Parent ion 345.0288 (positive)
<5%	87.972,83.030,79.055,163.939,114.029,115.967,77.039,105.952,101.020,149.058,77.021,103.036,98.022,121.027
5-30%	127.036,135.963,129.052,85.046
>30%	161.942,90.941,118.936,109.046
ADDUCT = [M+H]+
NEUTRAL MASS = 344.0209
CANDIDATE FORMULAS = C11H12ClF3N2O3S (+1.7 ppm), C9H3F3N8O4 (-4.1 ppm), C12H10F5O4P (-6.3 ppm), C21H9ClO3 (-7.3 ppm); 141 CHNOPSFCl formulas within 10 ppm
FORMULA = C11H12ClF3N2O3S
GROUPS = amide, trifluoromethyl, aryl chloride
SMILES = O=C(NC(CC1CCCO1)C(F)(F)F)c1snc(O)c1Cl
INSTRUMENT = Bruker timsTOF Pro 2
COLLISION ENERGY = 60 eV
CCS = 166.3
